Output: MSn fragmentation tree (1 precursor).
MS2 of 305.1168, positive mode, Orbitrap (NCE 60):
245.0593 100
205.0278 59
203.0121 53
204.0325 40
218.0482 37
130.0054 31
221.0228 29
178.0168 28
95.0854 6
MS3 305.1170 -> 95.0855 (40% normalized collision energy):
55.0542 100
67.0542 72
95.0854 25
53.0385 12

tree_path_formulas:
C15H18ClN4O+ -(C8H7ClN4O)-> C7H11+
1. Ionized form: [M+H]+
2. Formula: C15H17ClN4O
3. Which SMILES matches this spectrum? CC(O)CC1CCCN1c1nc2cc(Cl)ccn2c1C#N
